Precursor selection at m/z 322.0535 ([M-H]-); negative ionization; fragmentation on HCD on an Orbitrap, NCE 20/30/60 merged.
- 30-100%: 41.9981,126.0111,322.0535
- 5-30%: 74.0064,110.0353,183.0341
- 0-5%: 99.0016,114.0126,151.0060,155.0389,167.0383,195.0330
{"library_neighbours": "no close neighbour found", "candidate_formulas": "C13H14ClN5OS (+0.1 ppm), C6H13F4N7S2 (-0.7 ppm), C10H14F5NO3S (-2.1 ppm), C9H17Cl2F2N3O3 (-2.2 ppm); 40 CHNOPSFCl formulas within 5 ppm", "formula": "C13H14ClN5OS", "fragments": "195.0330 C9H8ClN2O-, 183.0341 C6H7N4OS-, 126.0111 C6H5ClN-, 114.0126 C3H4N3S-, 110.0353 C4H4N3O-, 99.0016 C3H3N2S-, 41.9981 CNO-", "diagnostic_ions": "41.9981 = cyanate", "smiles": "Cc1nnc(N2CC(NC(=O)Nc3cccc(Cl)c3)C2)s1"}
